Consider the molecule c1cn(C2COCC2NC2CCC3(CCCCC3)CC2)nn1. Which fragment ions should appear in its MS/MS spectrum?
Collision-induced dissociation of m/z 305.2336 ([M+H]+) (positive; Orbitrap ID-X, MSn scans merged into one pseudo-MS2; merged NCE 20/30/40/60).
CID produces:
56.0494 286
58.0287 213
67.0541 237
86.0599 294
95.0854 410
127.0864 656
155.0926 773
305.2337 999
